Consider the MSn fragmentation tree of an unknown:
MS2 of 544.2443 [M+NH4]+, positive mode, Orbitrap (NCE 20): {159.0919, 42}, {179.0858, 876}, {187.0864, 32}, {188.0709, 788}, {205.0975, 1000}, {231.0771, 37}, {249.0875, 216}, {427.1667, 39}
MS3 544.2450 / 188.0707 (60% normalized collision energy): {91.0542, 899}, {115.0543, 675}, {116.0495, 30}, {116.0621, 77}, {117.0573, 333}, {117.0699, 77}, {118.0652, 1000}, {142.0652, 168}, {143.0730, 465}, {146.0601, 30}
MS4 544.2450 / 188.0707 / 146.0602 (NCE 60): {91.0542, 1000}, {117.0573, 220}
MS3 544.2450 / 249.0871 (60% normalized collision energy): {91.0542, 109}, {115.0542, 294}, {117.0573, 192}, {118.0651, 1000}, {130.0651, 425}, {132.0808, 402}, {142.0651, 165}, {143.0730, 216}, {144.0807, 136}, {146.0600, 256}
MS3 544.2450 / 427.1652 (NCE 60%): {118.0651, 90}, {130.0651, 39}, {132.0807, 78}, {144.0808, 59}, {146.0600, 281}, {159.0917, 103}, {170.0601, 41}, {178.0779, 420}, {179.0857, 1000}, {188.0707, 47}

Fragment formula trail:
C31H34N3O6+, minus C20H24N2O4 gives C11H10NO2+, minus C2H2O gives C9H8NO+
C31H34N3O6+, minus C19H21NO2 gives C12H13N2O4+
C31H34N3O6+, minus C5H11NO2 gives C26H23N2O4+
Anyone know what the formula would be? C31H30N2O6. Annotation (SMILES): c12ccccc1C(COC(=O)NC(Cc1cn(C(=O)OC(C)(C)C)c3ccccc13)C(=O)O)c1ccccc1-2. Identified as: Fmoc-D-Trp(Boc)-OH.
